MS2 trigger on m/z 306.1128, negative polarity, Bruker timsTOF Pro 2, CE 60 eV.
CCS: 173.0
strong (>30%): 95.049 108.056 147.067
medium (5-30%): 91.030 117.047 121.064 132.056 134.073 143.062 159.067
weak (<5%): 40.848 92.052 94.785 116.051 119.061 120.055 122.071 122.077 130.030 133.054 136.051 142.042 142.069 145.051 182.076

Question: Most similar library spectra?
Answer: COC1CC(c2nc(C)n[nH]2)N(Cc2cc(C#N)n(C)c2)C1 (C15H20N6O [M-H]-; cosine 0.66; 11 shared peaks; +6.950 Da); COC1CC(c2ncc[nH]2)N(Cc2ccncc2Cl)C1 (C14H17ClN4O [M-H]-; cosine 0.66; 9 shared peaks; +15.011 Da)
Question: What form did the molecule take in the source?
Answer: [M-H]-
Question: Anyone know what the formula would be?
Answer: C14H18ClN5O
Question: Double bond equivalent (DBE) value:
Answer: 8
Question: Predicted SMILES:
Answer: COC1CC(c2nc(C)n[nH]2)N(Cc2ccncc2Cl)C1
